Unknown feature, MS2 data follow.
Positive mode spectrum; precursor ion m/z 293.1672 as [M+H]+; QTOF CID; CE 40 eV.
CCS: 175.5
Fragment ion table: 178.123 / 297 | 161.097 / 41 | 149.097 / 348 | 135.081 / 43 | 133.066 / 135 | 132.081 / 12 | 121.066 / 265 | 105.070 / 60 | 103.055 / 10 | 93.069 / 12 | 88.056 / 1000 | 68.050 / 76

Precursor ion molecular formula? C16H22FN2O2+. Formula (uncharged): C16H21FN2O2. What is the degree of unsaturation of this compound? 7. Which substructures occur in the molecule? amide; secondary amine; benzene ring; pyrrolidine. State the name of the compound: 7-ethoxy-2-[(2R,4S)-4-fluoropyrrolidine-2-carbonyl]-1,2,3,4-tetrahydroisoquinoline. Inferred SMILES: CCOc1ccc2c(c1)CN(C(=O)C1CC(F)CN1)CC2.
